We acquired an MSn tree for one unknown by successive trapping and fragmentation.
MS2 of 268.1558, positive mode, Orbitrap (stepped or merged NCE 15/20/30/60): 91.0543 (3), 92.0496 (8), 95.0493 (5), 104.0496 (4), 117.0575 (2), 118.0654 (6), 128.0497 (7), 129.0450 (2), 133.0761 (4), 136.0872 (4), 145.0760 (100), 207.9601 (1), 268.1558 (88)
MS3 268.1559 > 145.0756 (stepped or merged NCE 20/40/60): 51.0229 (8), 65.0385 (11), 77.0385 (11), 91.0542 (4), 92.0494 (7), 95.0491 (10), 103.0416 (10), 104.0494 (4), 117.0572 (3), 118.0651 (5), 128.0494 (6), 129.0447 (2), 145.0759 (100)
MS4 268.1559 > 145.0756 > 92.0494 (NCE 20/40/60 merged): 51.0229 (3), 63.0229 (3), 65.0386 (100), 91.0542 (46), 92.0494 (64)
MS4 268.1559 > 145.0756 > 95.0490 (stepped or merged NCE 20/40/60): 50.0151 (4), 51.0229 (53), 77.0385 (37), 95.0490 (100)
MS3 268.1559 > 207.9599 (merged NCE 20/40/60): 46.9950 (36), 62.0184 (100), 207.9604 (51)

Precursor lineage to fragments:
C15H18N5+ -(C6H9N3)-> C9H9N2+ -(C3H3N)-> C6H6N+
Adduct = [M+H]+
Formula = C15H17N5
Smiles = c12ccccc1nc(CNc1nc(C)cc(C)n1)n2C
